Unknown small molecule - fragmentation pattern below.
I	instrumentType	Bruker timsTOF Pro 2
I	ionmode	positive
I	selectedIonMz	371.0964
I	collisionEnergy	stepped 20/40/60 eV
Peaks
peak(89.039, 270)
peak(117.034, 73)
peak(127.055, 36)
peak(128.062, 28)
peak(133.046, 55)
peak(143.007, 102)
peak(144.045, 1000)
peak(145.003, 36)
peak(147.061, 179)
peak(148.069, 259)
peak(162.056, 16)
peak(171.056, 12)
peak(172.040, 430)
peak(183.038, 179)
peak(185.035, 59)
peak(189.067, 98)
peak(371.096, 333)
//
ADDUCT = [M+H]+
FORMULA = C20H16ClFN2O2
SMILES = O=C(NC1CC(c2ccc(F)c(Cl)c2)C1)c1cc2ccccc2c(=O)[nH]1
